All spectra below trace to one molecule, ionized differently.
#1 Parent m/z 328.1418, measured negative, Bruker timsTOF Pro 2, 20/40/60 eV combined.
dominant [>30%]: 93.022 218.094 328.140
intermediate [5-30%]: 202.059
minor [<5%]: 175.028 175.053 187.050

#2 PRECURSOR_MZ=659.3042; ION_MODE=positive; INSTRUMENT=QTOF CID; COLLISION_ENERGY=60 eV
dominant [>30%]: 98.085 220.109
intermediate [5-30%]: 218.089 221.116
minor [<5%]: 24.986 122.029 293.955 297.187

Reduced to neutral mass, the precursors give 329.1491 from 328.1418 as [M-H]-; 329.1485 from 659.3042 as [2M+H]+.
Q: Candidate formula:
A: C16H19N5O3
Q: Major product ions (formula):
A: from the [2M+H]+ precursor, 220.109 C11H14N3O2+; 98.085 C5H10N2+
Q: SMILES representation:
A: CN1CCN(C(=O)c2cncc(O)c2)CC1c1nc(C2CC2)no1
Q: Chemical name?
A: 5-[3-(3-cyclopropyl-1,2,4-oxadiazol-5-yl)-4-methylpiperazine-1-carbonyl]pyridin-3-ol
